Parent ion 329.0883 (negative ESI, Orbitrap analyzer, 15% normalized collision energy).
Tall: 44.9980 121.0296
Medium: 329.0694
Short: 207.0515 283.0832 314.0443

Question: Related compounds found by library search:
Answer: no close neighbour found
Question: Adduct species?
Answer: [M+HCOO]-
Question: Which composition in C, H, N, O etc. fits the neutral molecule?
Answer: C13H16O7
Question: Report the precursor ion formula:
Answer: C14H17O9-
Question: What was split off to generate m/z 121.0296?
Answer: C7H12O7
Question: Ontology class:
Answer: Carbohydrates and carbohydrate conjugates
Question: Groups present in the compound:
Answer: aldehyde, alcohol, glycoside, benzene ring
Question: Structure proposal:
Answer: O=Cc1ccc(OC2OC(CO)C(O)C(O)C2O)cc1
Question: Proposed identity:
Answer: Helicide
